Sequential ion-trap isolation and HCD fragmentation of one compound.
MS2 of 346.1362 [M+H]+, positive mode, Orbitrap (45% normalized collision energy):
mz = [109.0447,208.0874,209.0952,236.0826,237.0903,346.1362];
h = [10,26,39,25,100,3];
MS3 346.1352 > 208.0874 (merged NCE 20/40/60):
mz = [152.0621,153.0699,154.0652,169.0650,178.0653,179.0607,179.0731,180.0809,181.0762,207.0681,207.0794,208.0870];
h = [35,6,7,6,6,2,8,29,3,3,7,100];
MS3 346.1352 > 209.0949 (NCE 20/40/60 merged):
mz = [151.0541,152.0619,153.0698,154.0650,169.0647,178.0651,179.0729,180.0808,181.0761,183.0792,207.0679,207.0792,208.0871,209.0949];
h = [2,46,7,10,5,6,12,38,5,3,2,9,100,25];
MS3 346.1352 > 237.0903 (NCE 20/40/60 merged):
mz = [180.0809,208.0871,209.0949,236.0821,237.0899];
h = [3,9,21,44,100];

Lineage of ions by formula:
C21H17FN3O+ -(C8H7FO)-> C13H10N3+
C21H17FN3O+ -(C8H6FO)-> C13H11N3+
C21H17FN3O+ -(C7H6F)-> C14H11N3O+
What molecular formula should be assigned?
C21H16FN3O
Chemical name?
LolCDE-IN-1
SMILES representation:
Fc1ccc(COc2cccc(-c3[nH]ncc3-c3ccncc3)c2)cc1
